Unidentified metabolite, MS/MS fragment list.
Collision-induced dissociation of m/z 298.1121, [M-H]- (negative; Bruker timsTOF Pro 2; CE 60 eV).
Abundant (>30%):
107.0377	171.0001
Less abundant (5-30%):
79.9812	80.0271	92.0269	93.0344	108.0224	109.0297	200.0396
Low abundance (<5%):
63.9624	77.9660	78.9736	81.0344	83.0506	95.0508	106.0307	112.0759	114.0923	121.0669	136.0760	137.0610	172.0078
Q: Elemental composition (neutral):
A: C14H21NO4S
Q: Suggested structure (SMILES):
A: CCOc1cccc(S(=O)(=O)NCC2CCCC2O)c1
